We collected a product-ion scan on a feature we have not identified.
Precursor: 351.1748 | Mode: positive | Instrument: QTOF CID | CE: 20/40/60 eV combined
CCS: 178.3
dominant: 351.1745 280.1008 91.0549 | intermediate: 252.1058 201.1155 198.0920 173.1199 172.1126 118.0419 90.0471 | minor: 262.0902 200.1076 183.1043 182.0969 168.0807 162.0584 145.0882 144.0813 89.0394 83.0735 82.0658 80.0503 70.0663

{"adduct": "[M+H]+", "formula": "C18H26N2O3S", "smiles": "CS(=O)(=O)C1CCCN(C(=O)c2ccc(CN3CCCC3)cc2)C1"}
